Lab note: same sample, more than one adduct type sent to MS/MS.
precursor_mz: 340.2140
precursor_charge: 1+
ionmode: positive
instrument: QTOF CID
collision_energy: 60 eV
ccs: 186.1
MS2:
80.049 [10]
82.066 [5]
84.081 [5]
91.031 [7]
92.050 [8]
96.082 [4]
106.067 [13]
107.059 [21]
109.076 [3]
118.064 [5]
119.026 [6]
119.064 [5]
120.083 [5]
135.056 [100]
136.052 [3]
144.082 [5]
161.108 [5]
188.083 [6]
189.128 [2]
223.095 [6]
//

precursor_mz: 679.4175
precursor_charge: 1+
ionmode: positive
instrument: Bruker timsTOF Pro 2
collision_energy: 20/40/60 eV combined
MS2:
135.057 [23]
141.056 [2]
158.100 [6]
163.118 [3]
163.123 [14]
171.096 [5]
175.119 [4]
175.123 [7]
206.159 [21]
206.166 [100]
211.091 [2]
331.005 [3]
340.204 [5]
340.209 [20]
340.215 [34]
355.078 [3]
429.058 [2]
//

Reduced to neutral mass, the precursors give 339.2067 from 340.2140 as [M+H]+; 339.2051 from 679.4175 as [2M+H]+.
1. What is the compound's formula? C19H25N5O
2. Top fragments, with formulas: from the [2M+H]+ precursor, 340.215 C19H26N5O+; 206.166 C12H20N3+; 175.123 C11H15N2+; 163.123 C10H15N2+; 135.057 C7H7N2O+
3. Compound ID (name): 3-methyl-3-{[(2R,3S)-1-methyl-2-(pyridin-3-yl)pyrrolidin-3-yl]methyl}-1-(6-methylpyridin-3-yl)urea
4. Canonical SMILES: Cc1ccc(NC(=O)N(C)CC2CCN(C)C2c2cccnc2)cn1
